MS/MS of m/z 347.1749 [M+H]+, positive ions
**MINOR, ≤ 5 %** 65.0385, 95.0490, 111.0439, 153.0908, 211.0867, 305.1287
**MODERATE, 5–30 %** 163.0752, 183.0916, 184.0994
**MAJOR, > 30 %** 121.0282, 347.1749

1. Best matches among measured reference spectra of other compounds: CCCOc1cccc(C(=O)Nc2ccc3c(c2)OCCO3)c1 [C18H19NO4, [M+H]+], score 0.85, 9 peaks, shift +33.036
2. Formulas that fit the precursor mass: C22H22N2O2 (-1.5 ppm), C12H28FN2O6P (+2.1 ppm), C17H22F4N2O (+2.3 ppm), C15H27FN4S2 (+4.4 ppm); 25 CHNOPSFCl formulas within 5 ppm
3. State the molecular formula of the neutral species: C22H22N2O2
4. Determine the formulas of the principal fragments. 305.1287 C19H17N2O2+, 184.0994 C12H12N2+, 183.0916 C12H11N2+, 163.0752 C10H11O2+, 121.0282 C7H5O2+
5. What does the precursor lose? C3H6 (propene) to 305.1287
6. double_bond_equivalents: 13
7. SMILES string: CCCOc1cccc(C(=O)Nc2ccc(Cc3ccncc3)cc2)c1
8. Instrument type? Orbitrap ID-X
9. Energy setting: NCE 20/60 merged
